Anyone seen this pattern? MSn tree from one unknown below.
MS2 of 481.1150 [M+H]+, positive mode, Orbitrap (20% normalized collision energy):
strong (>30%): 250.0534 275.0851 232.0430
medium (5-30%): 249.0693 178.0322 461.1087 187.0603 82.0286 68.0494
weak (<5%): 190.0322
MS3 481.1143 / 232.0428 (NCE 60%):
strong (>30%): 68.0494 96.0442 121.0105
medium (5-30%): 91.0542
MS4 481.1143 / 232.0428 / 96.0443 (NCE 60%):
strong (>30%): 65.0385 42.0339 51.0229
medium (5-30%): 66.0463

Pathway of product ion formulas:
C21H20F3N4O4S+, minus C9H10F3N3O2 gives C12H10NO2S+, minus C7H4OS gives C5H6NO+
Q: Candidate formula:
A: C21H19F3N4O4S
Q: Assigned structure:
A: Cc1cc(CSc2ccccc2C(=O)NCCNc2ccc(C(F)(F)F)cc2[N+](=O)[O-])on1
